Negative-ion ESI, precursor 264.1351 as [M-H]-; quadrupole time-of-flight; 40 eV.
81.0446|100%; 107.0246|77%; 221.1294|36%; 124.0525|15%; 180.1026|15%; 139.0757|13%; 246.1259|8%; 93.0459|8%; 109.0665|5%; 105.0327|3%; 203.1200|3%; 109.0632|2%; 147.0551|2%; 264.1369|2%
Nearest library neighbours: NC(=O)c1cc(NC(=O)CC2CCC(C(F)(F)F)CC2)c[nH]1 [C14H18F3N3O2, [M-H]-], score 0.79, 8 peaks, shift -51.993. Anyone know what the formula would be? C13H19N3O3. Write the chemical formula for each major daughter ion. 221.1294 C12H17N2O2-; 107.0246 C5H3N2O-; 81.0446 C4H5N2-. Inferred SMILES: CCC1CC(C(=O)Nc2c[nH]c(C(N)=O)c2)CCO1. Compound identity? 4-(2-ethyloxane-4-amido)-1H-pyrrole-2-carboxamide.
